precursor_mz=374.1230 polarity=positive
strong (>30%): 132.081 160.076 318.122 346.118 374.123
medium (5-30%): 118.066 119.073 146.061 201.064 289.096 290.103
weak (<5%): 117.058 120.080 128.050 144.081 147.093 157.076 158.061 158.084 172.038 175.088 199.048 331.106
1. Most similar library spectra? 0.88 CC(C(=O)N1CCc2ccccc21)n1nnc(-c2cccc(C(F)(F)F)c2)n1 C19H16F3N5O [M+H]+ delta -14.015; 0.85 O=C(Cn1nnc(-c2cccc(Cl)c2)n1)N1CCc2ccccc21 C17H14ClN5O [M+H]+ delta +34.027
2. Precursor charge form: [M+H]+
3. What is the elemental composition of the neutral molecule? C18H14F3N5O
4. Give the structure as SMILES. C1Cc2ccccc2N1C(=O)Cn1nnc(-c2cccc(C(F)(F)F)c2)n1
5. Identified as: 1-(2,3-dihydro-1H-indol-1-yl)-2-{5-[3-(trifluoromethyl)phenyl]-2H-1,2,3,4-tetrazol-2-yl}ethan-1-one
6. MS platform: Bruker timsTOF Pro 2
7. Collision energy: 20 eV
8. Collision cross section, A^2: 192.0
